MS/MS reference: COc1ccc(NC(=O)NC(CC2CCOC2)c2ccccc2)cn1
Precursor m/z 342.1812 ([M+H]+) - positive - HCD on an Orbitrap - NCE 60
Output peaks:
[91.0541 124](C7H7+) [110.0474 221](C5H6N2O+)
[125.0709 100](C6H9N2O+) [129.0698 333](C10H9+)
[136.0268 382](C6H4N2O2+) [137.0346 148](C6H5N2O2+)
[142.0779 68](C11H10+) [151.0503 999](C7H7N2O2+)
